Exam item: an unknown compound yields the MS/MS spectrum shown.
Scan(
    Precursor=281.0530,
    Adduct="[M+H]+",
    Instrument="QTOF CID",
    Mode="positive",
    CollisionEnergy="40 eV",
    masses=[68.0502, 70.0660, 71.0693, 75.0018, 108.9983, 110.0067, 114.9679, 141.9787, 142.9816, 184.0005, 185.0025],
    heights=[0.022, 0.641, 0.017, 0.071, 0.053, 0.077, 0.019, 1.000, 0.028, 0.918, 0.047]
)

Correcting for [M+H]+, the parent compound comes out at 281.0530 - 1.0073 = 280.0457 Da.
Neutral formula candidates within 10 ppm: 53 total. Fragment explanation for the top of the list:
C11H12N4OS2 +1.7 ppm, 99%
C6H7F3N8S -3.3 ppm, 99%
C8H10F2N4O3S +5.6 ppm, 99%
Fragment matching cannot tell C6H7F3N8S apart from C11H12N4OS2; the correct formula is C11H12N4OS2 (+1.7 ppm, RDBE 8).
Fragment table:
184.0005 C6H6N3S2+, loss of C5H7NO
70.0660 C4H8N+, loss of C7H5N3OS2; pyrrolinium (proline/pyrrolidine immonium)
Best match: c1(-c2cccs2)nsc(NC(=O)C2CCCN2)n1 [C11H12N4OS2]
Stereochemistry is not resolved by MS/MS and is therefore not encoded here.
